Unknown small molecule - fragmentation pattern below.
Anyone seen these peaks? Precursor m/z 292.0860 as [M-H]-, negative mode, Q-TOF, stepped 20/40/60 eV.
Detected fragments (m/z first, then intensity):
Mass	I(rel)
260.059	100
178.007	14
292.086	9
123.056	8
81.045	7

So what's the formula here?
C14H16ClN3O2
Top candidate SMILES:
c1cc(Cl)ccc1C(COC)NC(=O)c1ccnn1C
